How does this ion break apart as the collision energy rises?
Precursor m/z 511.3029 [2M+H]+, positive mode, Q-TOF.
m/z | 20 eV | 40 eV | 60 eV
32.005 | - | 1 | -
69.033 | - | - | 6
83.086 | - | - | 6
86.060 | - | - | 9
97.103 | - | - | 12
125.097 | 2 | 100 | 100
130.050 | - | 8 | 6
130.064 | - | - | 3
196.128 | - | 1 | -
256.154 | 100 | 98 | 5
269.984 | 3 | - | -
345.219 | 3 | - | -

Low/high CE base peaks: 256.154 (C13H22NO4+) / 125.097 (C8H13O+).
FRAGMENTS: 256.154 C13H22NO4+, 125.097 C8H13O+, 97.103 C7H13+
FORMULA: C13H21NO4
SMILES: O=C(C1C(C)(C)C1(C)C)N1CCOC(C(=O)O)C1
